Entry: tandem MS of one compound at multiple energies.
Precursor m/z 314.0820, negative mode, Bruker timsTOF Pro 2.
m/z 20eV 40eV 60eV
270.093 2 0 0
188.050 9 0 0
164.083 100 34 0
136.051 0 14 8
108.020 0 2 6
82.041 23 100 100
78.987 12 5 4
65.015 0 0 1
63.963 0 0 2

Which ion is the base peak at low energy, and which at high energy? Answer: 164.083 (C8H10N3O-) and 82.041 (C3H4N3-), respectively.
Adduct: [M-H]-
Formula: C12H17N3O5S
Smiles: CS(=O)(=O)CCn1ccc(NC(=O)C2(C(=O)O)CCC2)n1
